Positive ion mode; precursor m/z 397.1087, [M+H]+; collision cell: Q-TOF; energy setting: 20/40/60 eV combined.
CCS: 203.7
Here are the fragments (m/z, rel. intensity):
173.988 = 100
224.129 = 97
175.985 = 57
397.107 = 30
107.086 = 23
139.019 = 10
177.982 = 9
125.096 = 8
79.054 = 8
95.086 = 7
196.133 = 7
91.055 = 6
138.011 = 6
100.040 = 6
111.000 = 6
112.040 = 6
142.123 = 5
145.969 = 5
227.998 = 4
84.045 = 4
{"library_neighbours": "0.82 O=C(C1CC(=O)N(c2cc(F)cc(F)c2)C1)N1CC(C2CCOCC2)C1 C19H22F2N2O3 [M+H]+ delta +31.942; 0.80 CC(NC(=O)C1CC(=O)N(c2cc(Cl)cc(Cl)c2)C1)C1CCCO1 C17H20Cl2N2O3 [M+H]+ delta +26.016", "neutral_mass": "396.1007", "formula": "C19H22Cl2N2O3", "fragments": "224.129 C12H18NO3+, 196.133 C11H18NO2+, 173.988 C7H6Cl2N+, 125.096 C8H13O+, 107.086 C8H11+, 95.086 C7H11+, 91.055 C7H7+, 79.054 C6H7+", "groups": "amide, lactam, benzene ring, aryl chloride", "smiles": "O=C(C1CC(=O)N(c2cc(Cl)cc(Cl)c2)C1)N1CC(C2CCOCC2)C1"}
